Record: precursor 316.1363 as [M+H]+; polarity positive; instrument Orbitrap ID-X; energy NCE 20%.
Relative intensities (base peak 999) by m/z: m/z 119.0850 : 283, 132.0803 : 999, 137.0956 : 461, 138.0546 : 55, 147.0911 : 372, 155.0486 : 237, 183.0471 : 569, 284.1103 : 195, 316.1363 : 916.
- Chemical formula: C18H21NO2S
- 2D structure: Cc1c(S(=O)(=O)N2CCc3ccccc3C2)ccc(C)c1C
